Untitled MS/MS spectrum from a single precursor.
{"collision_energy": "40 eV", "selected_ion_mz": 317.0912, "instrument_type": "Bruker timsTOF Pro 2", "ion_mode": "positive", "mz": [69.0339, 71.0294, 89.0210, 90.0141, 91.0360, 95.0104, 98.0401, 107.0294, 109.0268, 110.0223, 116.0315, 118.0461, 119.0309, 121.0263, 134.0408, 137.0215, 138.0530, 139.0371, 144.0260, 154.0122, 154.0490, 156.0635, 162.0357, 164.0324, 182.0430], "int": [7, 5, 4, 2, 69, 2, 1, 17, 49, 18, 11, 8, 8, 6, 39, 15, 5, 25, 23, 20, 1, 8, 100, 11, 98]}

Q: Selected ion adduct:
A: [M+H]+
Q: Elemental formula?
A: C14H12F4N2O2
Q: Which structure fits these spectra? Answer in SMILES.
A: N1(C(=O)c2cc3c(F)cccc3[nH]2)CCC(O)(C(F)(F)F)C1
